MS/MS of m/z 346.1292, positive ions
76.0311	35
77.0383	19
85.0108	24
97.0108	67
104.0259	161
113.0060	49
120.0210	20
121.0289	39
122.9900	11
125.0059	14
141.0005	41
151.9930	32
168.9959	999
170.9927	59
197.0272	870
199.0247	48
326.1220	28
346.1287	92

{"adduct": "[M+H]+", "formula": "C16H21F2NO3S", "groups": "amide; sulfone; benzene ring", "smiles": "CCS(=O)(=O)c1ccccc1C(=O)N(C)C1CCC(F)(F)CC1", "instrument": "Bruker timsTOF Pro 2", "collision_energy": "stepped 20/40/60 eV", "ccs": "173.2"}
